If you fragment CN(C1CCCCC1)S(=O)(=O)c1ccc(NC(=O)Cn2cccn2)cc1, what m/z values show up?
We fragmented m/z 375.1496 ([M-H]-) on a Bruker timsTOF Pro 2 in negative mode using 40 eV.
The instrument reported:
118.029 7
134.024 2
155.004 3
199.075 100
215.070 6
267.117 3
375.149 9
Ion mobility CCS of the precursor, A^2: 207.6
